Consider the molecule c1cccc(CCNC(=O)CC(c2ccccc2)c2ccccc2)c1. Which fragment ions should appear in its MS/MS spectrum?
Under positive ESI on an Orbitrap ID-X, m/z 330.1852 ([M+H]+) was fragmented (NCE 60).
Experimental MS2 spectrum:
**over 30%** 105.0695 [C8H9+]; 167.0852 [C13H11+]
**5 to 30%** 152.0616; 165.0696 [C13H9+]; 166.0775 [C13H10+]
**up to 5%** 79.0539 [C6H7+]; 103.0538 [C8H7+]; 130.0648 [C9H8N+]; 148.0753 [C9H10NO+]
